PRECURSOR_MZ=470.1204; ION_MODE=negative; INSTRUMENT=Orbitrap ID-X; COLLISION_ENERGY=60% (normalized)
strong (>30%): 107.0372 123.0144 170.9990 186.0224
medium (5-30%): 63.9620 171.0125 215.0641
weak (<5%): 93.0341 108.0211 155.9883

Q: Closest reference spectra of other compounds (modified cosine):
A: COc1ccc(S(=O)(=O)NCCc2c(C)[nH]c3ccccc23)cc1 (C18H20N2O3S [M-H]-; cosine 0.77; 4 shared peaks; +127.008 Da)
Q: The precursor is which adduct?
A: [M-H]-
Q: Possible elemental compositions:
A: C12H27F2N5O8S2 (+1.6 ppm), C23H25N3O4S2 (-2.1 ppm), C21H25ClF2N3O3P (-2.8 ppm); 163 CHNOPSFCl formulas within 5 ppm
Q: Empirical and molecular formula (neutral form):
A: C23H25N3O4S2
Q: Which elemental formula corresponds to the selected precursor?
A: C23H24N3O4S2-
Q: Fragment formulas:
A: 186.0224 C7H8NO3S-; 170.9990 C6H5NO3S-; 123.0144 C6H5NS-
Q: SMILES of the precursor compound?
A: COc1ccc(S(=O)(=O)NCCCC(=O)Nc2ccc(Sc3ccc(N)cc3)cc2)cc1
Q: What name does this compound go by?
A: BI-6C9
